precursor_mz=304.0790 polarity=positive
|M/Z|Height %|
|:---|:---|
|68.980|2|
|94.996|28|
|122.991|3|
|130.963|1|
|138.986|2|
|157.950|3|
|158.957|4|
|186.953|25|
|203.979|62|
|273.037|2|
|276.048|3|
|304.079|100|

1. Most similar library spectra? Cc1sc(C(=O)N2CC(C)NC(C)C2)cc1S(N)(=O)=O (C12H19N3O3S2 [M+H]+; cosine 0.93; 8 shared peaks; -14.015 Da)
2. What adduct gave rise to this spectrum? [M+H]+
3. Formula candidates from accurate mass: C11H17N3O3S2 (+1.9 ppm), C16H14FNO2S (-4.0 ppm), C11H20ClF2NS2 (+7.7 ppm); 49 CHNOPSFCl formulas within 10 ppm
4. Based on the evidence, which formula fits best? C11H17N3O3S2
5. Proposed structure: c1(C)sc(C(=O)N(C)C2CCNC2)cc1S(N)(=O)=O
6. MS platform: Bruker timsTOF Pro 2
7. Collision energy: 20/40/60 eV combined
8. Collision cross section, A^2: 176.0
